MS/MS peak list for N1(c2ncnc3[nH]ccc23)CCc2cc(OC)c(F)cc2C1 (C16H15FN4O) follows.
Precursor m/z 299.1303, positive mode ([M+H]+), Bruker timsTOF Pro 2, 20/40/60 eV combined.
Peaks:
93.0448   0.10; 109.0452   0.04 (C7H6F+); 118.0405   0.13 (C6H4N3+); 120.0561   0.07 (C6H6N3+); 134.0575   0.04; 147.0672   0.75; 284.1068   0.06 (C15H13FN4O+); 299.1306   1.00 (C16H16FN4O+)
